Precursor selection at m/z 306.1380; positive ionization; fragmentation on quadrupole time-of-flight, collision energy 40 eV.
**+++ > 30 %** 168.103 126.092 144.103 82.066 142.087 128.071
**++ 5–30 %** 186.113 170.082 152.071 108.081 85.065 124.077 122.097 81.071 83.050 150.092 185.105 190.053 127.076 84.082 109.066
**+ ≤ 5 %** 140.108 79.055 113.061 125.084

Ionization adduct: [M+H]+. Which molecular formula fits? C13H23NO5S. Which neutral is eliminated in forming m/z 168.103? C4H10O3S. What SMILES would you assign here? CC(C)(C)S(=O)(=O)CC(=O)N1CCC(CC(=O)O)CC1. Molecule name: 2-{1-[2-(2-methylpropane-2-sulfonyl)acetyl]piperidin-4-yl}acetic acid.
